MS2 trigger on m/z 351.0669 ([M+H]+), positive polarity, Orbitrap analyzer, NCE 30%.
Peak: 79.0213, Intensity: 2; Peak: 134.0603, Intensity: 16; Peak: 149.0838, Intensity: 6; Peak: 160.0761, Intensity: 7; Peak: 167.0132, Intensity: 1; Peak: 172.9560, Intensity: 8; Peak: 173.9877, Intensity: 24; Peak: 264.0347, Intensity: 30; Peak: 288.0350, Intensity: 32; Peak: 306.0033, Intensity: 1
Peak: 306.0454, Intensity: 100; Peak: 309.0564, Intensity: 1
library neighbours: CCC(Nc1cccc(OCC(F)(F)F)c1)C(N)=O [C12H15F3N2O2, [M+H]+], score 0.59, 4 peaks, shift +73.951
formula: C17H16Cl2N2O2
fragments: 306.0454 C16H14Cl2NO+, 288.0350 C16H12Cl2N+, 264.0347 C14H12Cl2N+, 173.9877 C7H6Cl2N+, 160.0761 C10H10NO+, 134.0603 C8H8NO+
groups: amide, ketone, aniline nitrogen, benzene ring, aryl chloride
smiles: CC(=O)c1ccc(C)cc1NC(C(N)=O)c1c(Cl)cccc1Cl
name: loviride
